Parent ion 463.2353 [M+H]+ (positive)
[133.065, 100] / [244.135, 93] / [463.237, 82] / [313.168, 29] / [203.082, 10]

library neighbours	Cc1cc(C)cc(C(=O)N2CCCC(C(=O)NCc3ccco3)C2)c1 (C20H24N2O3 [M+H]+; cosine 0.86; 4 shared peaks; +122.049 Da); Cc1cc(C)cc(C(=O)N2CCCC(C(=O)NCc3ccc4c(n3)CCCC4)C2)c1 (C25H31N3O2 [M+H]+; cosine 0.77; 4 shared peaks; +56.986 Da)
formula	C26H30N4O4
rdbe	14
smiles	C1(=O)NC(=O)NC1(C)c1cccc(CNC(=O)C2CCCN(C(=O)c3cc(C)cc(C)c3)C2)c1
instrument	Orbitrap ID-X
collision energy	20% (normalized)
